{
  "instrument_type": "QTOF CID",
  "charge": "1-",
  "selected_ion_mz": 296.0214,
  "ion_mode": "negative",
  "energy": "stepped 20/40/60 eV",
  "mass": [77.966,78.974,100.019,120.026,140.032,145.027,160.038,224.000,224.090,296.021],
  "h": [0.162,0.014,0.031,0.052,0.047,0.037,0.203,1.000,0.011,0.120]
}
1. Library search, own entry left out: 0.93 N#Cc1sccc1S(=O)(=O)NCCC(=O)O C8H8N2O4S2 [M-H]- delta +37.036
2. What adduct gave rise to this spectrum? [M-H]-
3. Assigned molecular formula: C10H10F3NO4S
4. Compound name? 3-[2-(trifluoromethyl)benzenesulfonamido]propanoic acid
5. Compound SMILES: O=C(O)CCNS(=O)(=O)c1ccccc1C(F)(F)F
